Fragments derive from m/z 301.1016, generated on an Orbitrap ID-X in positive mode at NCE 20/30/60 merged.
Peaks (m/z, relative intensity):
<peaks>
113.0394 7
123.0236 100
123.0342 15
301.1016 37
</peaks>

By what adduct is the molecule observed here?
[M+H]+
Which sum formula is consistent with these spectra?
C13H17FN2O3S
SMILES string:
CS(=O)(=O)N1CCCN(C(=O)c2ccc(F)cc2)CC1
